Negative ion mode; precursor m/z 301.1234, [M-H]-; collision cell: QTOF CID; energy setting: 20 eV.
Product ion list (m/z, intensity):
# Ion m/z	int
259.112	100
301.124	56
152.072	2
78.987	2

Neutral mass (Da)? 302.1300
What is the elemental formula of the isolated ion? C13H21N2O4S-
Annotate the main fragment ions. 259.112 C11H19N2O3S-
Fragment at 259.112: C11H19N2O3S-
Observed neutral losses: C2H2O (ketene) to 259.112
Proposed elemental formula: C13H22N2O4S
Anyone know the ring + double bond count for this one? 4
Key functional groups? amide, sulfone, piperidine
Compound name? 1-acetyl-N-[(1-methanesulfonylcyclopropyl)methyl]piperidine-2-carboxamide
Candidate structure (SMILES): CC(=O)N1CCCCC1C(=O)NCC1(S(C)(=O)=O)CC1
